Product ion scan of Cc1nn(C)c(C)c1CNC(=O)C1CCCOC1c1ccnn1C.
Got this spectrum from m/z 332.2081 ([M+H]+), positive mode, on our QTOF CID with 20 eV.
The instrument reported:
(123.0921, 1000),(332.2085, 499),(111.0919, 77),(222.1242, 51)
CCS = 172.1
